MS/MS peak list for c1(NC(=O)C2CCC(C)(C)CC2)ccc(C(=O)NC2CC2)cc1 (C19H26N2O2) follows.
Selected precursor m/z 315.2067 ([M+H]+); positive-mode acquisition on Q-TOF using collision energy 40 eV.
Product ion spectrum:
92.0503 8
111.1175 7
120.0449 100
Collision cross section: 191.5
